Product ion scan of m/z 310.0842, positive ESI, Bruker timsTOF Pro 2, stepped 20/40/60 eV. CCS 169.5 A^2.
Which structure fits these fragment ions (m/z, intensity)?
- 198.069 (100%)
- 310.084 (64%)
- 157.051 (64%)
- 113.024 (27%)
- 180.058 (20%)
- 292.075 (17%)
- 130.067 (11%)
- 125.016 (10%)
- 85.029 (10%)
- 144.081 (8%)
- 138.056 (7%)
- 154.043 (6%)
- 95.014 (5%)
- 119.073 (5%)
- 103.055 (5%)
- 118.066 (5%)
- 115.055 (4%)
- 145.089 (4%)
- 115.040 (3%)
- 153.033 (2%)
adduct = [M+H]+
formula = C15H16ClNO4
smiles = O=C(O)C1CC1C(=O)N1CCOC(c2ccccc2Cl)C1
